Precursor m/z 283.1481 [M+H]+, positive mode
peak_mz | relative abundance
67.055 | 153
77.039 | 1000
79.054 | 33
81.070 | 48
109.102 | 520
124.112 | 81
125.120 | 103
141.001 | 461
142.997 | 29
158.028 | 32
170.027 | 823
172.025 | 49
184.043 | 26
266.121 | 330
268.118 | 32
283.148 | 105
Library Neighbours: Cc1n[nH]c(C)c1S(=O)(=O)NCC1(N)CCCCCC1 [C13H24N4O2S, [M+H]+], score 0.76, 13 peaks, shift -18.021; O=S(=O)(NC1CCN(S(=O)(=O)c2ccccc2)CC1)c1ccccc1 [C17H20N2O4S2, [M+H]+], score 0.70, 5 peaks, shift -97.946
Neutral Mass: 282.1402
Candidate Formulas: C11H23FN2O3S (-1.8 ppm), C14H22N2O2S (+2.2 ppm), C12H27O3PS (-3.6 ppm), C12H24FO4P (+4.3 ppm), C11H26N2O2S2 (-9.7 ppm); 21 CHNOPSFCl formulas within 10 ppm
Formula: C14H22N2O2S
Precursor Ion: C14H23N2O2S+
Fragments: 266.121 C14H20NO2S+, 170.027 C7H8NO2S+, 141.001 C6H5O2S+, 109.102 C8H13+, 77.039 C6H5+
Neutral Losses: H3N (ammonia) to 266.121
Smiles: NC1(CNS(=O)(=O)c2ccccc2)CCCCCC1
Instrument: Bruker timsTOF Pro 2
Collision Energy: 20/40/60 eV combined
Ccs: 167.6
